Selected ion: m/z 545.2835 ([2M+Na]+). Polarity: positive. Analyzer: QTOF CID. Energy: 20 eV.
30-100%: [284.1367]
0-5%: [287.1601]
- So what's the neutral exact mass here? 261.1477
- Assigned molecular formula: C14H19N3O2
